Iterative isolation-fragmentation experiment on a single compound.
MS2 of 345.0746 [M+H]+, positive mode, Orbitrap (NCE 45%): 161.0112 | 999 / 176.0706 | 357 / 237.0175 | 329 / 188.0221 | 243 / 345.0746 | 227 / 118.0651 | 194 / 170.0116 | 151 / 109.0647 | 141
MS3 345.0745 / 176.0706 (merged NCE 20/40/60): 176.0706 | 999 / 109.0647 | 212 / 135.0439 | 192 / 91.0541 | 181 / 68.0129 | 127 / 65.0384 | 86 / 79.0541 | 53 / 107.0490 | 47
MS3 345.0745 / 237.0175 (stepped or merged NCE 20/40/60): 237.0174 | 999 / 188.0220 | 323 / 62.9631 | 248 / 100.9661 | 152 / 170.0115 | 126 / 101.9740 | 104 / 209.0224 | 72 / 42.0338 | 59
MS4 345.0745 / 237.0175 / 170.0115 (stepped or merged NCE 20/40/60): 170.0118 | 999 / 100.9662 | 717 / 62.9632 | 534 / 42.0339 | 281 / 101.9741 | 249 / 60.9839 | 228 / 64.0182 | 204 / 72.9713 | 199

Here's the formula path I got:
C16H14ClN4O3+, minus C7H8O gives C9H6ClN4O2+
{"formula": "C16H13ClN4O3", "smiles": "COc1cnn(-c2cc(Oc3ccc(C)cc3)ncn2)c(=O)c1Cl"}
